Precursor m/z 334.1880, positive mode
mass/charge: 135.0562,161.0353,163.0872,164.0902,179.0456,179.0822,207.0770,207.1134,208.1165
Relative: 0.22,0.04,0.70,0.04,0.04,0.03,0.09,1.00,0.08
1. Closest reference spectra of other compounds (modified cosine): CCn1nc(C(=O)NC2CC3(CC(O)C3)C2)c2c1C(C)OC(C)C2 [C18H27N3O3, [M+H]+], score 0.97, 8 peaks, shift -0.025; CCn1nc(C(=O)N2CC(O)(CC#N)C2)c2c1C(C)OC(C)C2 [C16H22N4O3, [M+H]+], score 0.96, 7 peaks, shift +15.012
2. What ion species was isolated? [M+H]+
3. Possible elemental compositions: C16H23N5O3 (+1.9 ppm), C14H28N3O4P (-3.1 ppm), C13H27ClF3N3O (+3.7 ppm), C10H25F2N5O5 (-5.0 ppm), C14H22F3N5O (+9.2 ppm); 23 CHNOPSFCl formulas within 10 ppm
4. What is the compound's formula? C16H23N5O3
5. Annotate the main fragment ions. 207.1134 C11H15N2O2+; 163.0872 C9H11N2O+; 135.0562 C7H7N2O+
6. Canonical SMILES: CCn1nc(C(=O)N(C)Cc2nc(C)no2)c2c1C(C)OC(C)C2
7. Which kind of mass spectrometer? Bruker timsTOF Pro 2
8. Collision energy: 40 eV
9. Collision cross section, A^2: 179.1
